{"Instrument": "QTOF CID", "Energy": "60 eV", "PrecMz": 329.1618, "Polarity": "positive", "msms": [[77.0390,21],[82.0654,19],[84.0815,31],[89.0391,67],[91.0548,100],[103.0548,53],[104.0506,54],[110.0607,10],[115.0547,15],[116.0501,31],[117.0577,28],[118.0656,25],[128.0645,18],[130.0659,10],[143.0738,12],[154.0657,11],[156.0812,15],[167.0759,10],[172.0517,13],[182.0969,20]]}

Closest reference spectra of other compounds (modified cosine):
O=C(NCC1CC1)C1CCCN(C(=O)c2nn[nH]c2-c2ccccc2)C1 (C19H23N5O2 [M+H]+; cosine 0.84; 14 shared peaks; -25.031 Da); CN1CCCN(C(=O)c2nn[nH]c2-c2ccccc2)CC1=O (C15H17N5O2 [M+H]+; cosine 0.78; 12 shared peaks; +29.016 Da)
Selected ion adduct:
[M+H]+
Monoisotopic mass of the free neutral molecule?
328.1535
What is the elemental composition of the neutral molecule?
C17H20N4O3
Label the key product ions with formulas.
84.0815 C5H10N+, 82.0654 C5H8N+, 77.0390 C6H5+
Present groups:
ester, amide, benzene ring, piperidine
What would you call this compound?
ethyl (3S)-1-(5-phenyl-1H-1,2,3-triazole-4-carbonyl)piperidine-3-carboxylate
Deduced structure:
CCOC(=O)C1CCCN(C(=O)c2nn[nH]c2-c2ccccc2)C1
